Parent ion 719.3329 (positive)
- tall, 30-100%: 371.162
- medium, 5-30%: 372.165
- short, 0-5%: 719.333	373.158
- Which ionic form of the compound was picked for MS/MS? [2M+Na]+
- Formula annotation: C18H25ClN4O
- Instrument: Bruker timsTOF Pro 2
- Energy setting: 20 eV
- Collision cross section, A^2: 263.2
